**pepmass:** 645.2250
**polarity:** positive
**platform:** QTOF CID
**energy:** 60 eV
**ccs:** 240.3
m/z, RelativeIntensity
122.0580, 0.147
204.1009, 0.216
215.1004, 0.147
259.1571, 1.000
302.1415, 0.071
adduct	[2M+H]+
formula	C14H18N4O3S
precursor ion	C28H37N8O6S2+
smiles	COc1ccc(CS(=O)(=O)c2nnc3n2CCCCC3)cn1
name	2-methoxy-5-({5H,6H,7H,8H,9H-[1,2,4]triazolo[4,3-a]azepine-3-sulfonyl}methyl)pyridine
